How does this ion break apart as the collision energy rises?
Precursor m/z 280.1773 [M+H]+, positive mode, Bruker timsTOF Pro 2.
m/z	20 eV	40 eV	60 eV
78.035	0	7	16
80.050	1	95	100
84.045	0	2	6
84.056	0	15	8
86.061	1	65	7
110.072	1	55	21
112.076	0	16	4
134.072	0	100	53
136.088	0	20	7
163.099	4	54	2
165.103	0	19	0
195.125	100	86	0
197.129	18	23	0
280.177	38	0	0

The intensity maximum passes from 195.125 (C9H15N4O+) at low energy to 80.050 (C5H6N+) at high energy.
Q: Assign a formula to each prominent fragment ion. 197.129 C10H17N2O2+, 195.125 C9H15N4O+, 165.103 C9H13N2O+, 163.099 C8H11N4+, 136.088 C7H10N3+, 134.072 C7H8N3+, 112.076 C6H10NO+, 110.072 C5H8N3+
What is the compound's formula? C13H21N5O2
Report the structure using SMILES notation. COC1CC(c2nc(C)n[nH]2)N(CC(=O)NC2CC2)C1
